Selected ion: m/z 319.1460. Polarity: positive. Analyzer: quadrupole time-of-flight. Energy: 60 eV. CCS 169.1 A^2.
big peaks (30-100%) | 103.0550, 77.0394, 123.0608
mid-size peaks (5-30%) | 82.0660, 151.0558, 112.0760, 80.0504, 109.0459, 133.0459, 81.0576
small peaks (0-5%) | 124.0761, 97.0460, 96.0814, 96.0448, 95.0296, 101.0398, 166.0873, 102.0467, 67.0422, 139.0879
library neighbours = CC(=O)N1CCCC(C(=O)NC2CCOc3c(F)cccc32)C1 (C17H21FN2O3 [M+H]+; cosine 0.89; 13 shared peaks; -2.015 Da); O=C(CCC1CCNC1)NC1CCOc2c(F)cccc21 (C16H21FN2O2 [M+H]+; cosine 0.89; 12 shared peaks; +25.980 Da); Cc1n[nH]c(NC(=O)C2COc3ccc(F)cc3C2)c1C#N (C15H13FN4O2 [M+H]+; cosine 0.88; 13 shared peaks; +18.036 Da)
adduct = [M+H]+
formula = C17H19FN2O3
fragments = 151.0558 C9H8FO+, 123.0608 C8H8F+, 112.0760 C6H10NO+, 109.0459 C7H6F+, 82.0660 C5H8N+
groups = amide; benzene ring; aryl fluoride
smiles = CCc1noc(C)c1CNC(=O)C1COc2ccc(F)cc2C1
